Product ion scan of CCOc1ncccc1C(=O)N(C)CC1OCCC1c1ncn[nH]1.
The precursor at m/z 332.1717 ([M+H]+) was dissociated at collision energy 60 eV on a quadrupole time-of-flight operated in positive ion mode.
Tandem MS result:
78.034, 5 [C5H4N+]
80.050, 5 [C5H6N+]
94.029, 63 [C5H4NO+]
104.050, 2 [C7H6N+]
110.072, 4 [C5H8N3+]
122.024, 100 [C6H4NO2+]
122.072, 4 [C6H8N3+]
124.040, 7 [C6H6NO2+]
148.040, 2 [C8H6NO2+]
150.056, 9 [C8H8NO2+]
152.083, 4 [C7H10N3O+]
CCS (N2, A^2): 175.0
